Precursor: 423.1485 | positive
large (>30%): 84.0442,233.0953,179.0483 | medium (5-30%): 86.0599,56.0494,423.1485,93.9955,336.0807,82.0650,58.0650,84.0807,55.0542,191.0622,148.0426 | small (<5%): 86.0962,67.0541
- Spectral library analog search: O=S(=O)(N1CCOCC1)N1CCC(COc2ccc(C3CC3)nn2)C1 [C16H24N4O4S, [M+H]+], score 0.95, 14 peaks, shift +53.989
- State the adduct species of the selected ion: [M+H]+
- So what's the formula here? C19H23FN4O4S
- Molecular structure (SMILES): O=S(=O)(N1CCOCC1)N1CCC(COc2ccc(-c3cccc(F)c3)nn2)C1
- Identity: 4-{[3-({[6-(3-fluorophenyl)pyridazin-3-yl]oxy}methyl)pyrrolidin-1-yl]sulfonyl}morpholine
- MS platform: Orbitrap ID-X, MSn scans merged into one pseudo-MS2
- CE: stepped or merged NCE 20/30/40/60
